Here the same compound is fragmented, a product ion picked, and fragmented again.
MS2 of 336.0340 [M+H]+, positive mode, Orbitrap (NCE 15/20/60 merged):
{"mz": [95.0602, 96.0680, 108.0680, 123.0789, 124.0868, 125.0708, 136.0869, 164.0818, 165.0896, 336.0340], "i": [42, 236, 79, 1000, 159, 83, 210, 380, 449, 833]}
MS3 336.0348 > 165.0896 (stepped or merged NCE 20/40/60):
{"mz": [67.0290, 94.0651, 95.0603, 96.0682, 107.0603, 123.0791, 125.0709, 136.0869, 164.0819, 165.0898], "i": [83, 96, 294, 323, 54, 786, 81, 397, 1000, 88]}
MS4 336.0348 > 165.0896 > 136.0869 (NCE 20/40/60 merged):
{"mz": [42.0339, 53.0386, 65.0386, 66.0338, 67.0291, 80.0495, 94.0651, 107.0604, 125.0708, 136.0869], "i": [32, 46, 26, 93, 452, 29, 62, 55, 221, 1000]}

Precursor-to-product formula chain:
C14H15BrN3O2+ -(C6H4BrO)-> C8H11N3O+ -(CHO)-> C7H10N3+
{"formula": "C14H14BrN3O2", "smiles": "Cc1cc(C)nc(NC(=O)COc2ccc(Br)cc2)n1"}
